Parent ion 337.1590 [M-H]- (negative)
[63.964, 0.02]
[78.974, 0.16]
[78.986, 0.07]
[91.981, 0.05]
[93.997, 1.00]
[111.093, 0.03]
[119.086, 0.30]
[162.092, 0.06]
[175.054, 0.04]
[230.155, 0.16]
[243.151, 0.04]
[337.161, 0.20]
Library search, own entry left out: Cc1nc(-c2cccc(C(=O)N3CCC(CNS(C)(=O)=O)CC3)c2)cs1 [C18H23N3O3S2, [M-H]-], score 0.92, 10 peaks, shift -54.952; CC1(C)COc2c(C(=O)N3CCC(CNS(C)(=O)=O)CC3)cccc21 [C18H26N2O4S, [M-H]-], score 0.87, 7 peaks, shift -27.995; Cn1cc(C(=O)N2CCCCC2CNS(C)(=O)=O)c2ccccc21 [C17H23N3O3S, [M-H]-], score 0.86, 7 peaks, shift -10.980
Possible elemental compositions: C17H26N2O3S (-0.4 ppm), C14H27FN2O4S (-3.8 ppm), C17H26F4S (-8.5 ppm); 43 CHNOPSFCl formulas within 10 ppm
What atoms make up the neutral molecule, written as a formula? C17H26N2O3S
Neutral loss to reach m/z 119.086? C8H14N2O3S
Contained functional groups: amide; sulfonamide; benzene ring; piperidine
In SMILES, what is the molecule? N1(C(=O)c2c(C)cc(C)cc2C)CCC(CNS(C)(=O)=O)CC1
Which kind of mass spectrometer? Bruker timsTOF Pro 2
Energy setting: 40 eV
Collision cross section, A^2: 190.6
